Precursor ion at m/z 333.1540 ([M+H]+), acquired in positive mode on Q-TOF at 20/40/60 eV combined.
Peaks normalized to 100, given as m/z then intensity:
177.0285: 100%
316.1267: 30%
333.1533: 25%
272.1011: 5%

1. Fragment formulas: 316.1267 C14H17F3N3O2+, 272.1011 C12H13F3N3O+, 177.0285 C6H4F3N2O+
2. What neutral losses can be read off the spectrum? H3N (ammonia) to 316.1267
3. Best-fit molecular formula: C14H19F3N4O2
4. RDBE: 6
5. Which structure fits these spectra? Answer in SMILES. Cn1nc(C(=O)N2CCCC(CC(N)=O)CC2)cc1C(F)(F)F
6. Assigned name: 2-{1-[1-methyl-5-(trifluoromethyl)-1H-pyrazole-3-carbonyl]azepan-4-yl}acetamide
